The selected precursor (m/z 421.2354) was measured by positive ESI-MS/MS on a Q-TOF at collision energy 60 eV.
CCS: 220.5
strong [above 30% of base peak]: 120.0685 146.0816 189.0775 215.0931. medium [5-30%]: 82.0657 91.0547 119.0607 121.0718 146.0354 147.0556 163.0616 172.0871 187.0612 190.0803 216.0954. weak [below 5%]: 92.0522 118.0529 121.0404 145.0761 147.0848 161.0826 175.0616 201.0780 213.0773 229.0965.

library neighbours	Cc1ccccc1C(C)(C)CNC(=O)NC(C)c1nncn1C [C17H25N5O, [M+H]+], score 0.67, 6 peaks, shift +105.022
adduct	[M+H]+
candidate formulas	C12H31ClF2N10O2 (-1.6 ppm), C23H28N6O2 (+1.8 ppm), C12H34ClFN10OS (-6.9 ppm); 93 CHNOPSFCl formulas within 10 ppm
formula	C23H28N6O2
precursor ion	C23H29N6O2+
fragments	215.0931 C11H11N4O+; 189.0775 C9H9N4O+; 120.0685 C7H8N2+; 119.0607 C7H7N2+; 91.0547 C7H7+
diagnostic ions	91.0547 = benzyl/tropylium
rdbe	13
smiles	CC(C)c1noc(-c2ccnc(N3CCN(CC(=O)NCc4ccccc4)CC3)c2)n1
